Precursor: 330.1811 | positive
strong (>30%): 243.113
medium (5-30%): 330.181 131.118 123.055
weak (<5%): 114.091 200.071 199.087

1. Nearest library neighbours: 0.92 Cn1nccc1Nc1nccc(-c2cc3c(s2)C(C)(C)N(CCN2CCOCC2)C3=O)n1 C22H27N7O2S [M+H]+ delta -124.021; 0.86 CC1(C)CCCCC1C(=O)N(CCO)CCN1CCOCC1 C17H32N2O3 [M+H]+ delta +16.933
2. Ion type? [M+H]+
3. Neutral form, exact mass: 329.1739
4. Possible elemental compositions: C16H25F2N3S (+0.3 ppm), C18H23N3O3 (-0.4 ppm), C10H27N5O5S (+1.6 ppm), C12H29Cl2N5O (-3.3 ppm), C13H23F4N3O2 (+3.6 ppm); 17 CHNOPSFCl formulas within 5 ppm
5. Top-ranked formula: C18H23N3O3
6. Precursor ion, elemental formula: C18H24N3O3+
7. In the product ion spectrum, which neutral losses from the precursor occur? C4H9NO (morpholine) to 243.113
8. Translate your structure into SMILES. O=C(Cc1cc(-c2ccc(C)cc2)on1)NCCN1CCOCC1
9. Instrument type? Orbitrap ID-X
10. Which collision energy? 30% (normalized)
